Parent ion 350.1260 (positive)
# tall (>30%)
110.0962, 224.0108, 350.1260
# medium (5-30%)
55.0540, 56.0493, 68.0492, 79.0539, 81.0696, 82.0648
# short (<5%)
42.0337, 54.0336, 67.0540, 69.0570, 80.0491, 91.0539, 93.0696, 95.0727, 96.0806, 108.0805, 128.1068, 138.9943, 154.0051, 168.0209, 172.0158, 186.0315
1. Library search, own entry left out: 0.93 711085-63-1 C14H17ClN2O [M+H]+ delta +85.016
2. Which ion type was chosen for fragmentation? [M+H]+
3. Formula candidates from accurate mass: C15H16FN5O4 (+0.3 ppm), C17H20ClN3O3 (-1.7 ppm), C16H17F2N5S (+4.2 ppm); 39 CHNOPSFCl formulas within 5 ppm
4. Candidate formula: C17H20ClN3O3
5. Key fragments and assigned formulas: 224.0108 C10H7ClNO3+, 110.0962 C7H12N+, 82.0648 C5H8N+, 81.0696 C6H9+, 79.0539 C6H7+, 68.0492 C4H6N+, 56.0493 C3H6N+, 55.0540 C4H7+
6. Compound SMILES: CN1C(=O)COc2c(C(=O)NC3CN4CCC3CC4)cc(Cl)cc21
7. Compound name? Azasetron
8. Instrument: Orbitrap ID-X
9. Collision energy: NCE 20/45/60 merged
